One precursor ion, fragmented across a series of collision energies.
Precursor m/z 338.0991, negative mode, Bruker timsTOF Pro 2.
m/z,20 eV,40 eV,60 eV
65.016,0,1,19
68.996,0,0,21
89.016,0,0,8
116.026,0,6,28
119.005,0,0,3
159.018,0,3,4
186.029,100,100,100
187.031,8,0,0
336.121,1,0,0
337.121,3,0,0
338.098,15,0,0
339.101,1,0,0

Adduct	[M-H]-
Fragments	186.029 C7H3F3N3-; 116.026 C6H2N3-; 68.996 CF3-
Formula	C13H12F3N7O
Smiles	c1cnc2cc(C(=O)NCc3cnnn3CC)nn2c1C(F)(F)F
